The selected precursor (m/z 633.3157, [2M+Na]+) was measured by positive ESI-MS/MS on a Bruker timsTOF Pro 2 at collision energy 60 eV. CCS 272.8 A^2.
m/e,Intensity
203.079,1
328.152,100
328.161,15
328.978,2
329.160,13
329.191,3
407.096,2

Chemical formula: C17H23NO4
